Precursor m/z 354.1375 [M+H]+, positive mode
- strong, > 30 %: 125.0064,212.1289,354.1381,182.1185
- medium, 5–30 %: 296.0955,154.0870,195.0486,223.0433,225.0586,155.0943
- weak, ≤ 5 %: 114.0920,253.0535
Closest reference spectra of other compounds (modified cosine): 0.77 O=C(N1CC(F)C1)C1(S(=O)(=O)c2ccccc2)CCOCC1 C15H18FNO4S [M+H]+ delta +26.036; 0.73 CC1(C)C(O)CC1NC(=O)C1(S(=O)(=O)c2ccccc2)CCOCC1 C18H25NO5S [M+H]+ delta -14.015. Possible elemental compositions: C14H25Cl2F4N (+0.6 ppm), C17H23NO5S (+1.5 ppm), C10H21ClFN9S (-3.1 ppm), C19H25Cl2NO (-3.1 ppm), C12H23F4NO4S (+5.2 ppm); 67 CHNOPSFCl formulas within 10 ppm. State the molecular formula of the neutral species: C17H23NO5S. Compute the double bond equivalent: 7. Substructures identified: amide, sulfone, benzene ring, morpholine. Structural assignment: CC1COCCN1C(=O)C1(S(=O)(=O)c2ccccc2)CCOCC1. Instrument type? Bruker timsTOF Pro 2. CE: 20 eV. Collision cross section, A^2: 172.6.
